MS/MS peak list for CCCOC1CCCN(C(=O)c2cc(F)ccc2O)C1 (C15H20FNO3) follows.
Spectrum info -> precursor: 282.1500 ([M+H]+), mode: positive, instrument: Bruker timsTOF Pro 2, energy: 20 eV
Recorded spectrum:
84.0811:100
139.0192:13
144.1389:23
222.0928:24
282.1507:24
Collision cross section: 161.7
